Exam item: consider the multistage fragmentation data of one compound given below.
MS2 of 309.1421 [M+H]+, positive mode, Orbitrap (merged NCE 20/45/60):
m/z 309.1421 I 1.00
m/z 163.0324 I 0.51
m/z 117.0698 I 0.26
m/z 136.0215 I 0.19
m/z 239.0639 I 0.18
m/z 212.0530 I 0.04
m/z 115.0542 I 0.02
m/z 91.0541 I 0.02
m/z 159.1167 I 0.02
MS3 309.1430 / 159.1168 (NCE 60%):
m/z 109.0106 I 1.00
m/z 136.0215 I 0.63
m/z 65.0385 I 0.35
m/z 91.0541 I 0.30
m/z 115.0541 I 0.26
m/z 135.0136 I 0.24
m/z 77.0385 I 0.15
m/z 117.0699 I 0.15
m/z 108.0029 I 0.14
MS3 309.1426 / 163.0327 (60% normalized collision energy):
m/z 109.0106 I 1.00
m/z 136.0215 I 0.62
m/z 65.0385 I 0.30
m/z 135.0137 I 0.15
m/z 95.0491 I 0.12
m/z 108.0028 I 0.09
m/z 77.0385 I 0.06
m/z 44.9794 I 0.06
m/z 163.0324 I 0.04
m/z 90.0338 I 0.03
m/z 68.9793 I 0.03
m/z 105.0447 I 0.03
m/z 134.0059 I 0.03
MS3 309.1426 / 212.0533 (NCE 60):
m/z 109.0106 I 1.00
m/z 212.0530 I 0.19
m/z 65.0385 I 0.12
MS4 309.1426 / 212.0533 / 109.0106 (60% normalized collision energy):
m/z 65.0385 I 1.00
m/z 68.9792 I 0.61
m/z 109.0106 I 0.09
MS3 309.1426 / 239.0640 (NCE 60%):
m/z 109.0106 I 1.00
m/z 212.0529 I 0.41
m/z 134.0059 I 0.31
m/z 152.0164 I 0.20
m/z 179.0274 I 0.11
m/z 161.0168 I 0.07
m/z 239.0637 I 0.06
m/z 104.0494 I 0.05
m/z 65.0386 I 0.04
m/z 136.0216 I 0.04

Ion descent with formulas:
C19H21N2S+, minus C7H6N2S gives C12H15+
C19H21N2S+, minus C11H14 gives C8H7N2S+
C19H21N2S+, minus C6H11N gives C13H10NS+, minus C7H5N gives C6H5S+
C19H21N2S+, minus C5H10 gives C14H11N2S+
formula: C19H20N2S
smiles: CC(C)C1CN2C(=NC1c1ccccc1)Sc1ccccc12
